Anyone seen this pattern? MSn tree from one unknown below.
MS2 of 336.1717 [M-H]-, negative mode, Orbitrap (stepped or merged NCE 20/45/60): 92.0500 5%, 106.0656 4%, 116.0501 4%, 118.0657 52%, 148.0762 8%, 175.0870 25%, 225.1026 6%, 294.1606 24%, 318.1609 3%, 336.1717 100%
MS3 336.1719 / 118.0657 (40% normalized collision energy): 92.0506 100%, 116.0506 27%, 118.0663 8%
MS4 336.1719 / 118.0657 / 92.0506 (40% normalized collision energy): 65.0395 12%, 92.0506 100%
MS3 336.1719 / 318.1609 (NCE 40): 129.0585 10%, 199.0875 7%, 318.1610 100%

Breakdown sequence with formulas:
C20H22N3O2-, minus C12H14N2O2 gives C8H8N-, minus C2H2 gives C6H6N-
C20H22N3O2-, minus H2O gives C20H20N3O-
Q: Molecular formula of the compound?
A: C20H23N3O2
Q: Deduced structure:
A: CC(=O)Nc1cc(C(=O)N2CCN(c3ccccc3)CC2)ccc1C
